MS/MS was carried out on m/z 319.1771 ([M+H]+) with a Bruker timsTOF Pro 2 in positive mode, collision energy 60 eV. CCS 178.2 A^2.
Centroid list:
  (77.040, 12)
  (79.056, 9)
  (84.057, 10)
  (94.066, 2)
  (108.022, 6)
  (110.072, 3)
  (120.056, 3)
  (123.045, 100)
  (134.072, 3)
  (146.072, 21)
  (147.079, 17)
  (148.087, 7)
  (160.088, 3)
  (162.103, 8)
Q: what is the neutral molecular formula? C16H22N4O3
Annotation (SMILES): CCc1ccc(C(=O)NCC2CC(c3nncn3C)CC2O)o1
